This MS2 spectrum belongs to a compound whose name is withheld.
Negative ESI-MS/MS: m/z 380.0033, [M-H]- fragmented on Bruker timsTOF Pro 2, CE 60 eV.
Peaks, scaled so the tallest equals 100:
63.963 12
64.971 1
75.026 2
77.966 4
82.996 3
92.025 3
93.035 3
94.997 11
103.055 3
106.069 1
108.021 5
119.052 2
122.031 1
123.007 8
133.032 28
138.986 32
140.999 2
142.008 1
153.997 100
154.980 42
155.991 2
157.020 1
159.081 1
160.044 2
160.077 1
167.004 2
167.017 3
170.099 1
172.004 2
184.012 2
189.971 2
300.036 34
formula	C13H16ClNO6S2
groups	carboxylic acid, sulfonamide, benzene ring, aryl chloride
name	2-chloro-4-{[(1,1-dioxo-1lambda6-thian-3-yl)methyl]sulfamoyl}benzoic acid
smiles	OC(=O)c1ccc(S(=O)(=O)NCC2CCCS(=O)(=O)C2)cc1Cl
